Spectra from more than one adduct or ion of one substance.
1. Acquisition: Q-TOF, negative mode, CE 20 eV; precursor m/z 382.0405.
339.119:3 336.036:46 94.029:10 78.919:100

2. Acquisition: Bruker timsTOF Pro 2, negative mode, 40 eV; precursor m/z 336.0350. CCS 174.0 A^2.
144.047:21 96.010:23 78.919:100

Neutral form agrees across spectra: 337.0423 from 382.0405 as [M+HCOO]-; 337.0423 from 336.0350 as [M-H]-.
1. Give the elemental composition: C14H16BrN3O2
2. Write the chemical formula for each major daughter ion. from the [M-H]- precursor, 144.047 C9H6NO-, 78.919 Br-
3. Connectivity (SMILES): Cc1cc(CNC(=O)NCc2cccc(C)c2Br)on1
4. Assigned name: 1-[(2-bromo-3-methylphenyl)methyl]-3-[(3-methyl-1,2-oxazol-5-yl)methyl]urea
